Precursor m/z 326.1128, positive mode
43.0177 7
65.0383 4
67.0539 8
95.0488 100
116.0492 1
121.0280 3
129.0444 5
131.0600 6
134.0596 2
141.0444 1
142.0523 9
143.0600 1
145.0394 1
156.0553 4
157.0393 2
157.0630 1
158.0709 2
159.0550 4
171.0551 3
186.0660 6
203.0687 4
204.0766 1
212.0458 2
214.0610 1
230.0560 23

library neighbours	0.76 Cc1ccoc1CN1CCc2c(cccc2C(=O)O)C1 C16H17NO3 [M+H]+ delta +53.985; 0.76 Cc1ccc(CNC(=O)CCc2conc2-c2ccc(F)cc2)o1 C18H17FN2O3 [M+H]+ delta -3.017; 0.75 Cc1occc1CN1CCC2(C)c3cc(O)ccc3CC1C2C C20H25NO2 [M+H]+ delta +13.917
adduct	[M+H]+
candidate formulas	C17H15N3O4 (-2.3 ppm), C9H20Cl2F3N5 (+2.3 ppm), C11H24N3O2PS2 (+2.4 ppm), C10H20FN5O2S2 (+3.9 ppm); 28 CHNOPSFCl formulas within 5 ppm
formula	C17H15N3O4
fragments	230.0560 C11H8N3O3+, 142.0523 C9H6N2+, 95.0488 C6H7O+
rdbe	12
smiles	Cc1ccc(CC(=O)Nc2cccc(-n3ccc(C(=O)O)n3)c2)o1
instrument	Orbitrap ID-X
collision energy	60% (normalized)
